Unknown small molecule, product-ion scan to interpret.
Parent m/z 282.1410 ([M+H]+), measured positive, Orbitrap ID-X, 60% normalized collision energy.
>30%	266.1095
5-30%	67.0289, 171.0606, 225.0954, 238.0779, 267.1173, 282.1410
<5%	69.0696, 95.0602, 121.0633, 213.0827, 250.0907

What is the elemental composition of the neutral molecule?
C17H16FN3
Superclass/class:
Benzenoids / Naphthalenes
Canonical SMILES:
CC(C)c1cc(-c2ccc(F)c3ccccc23)nc(N)n1
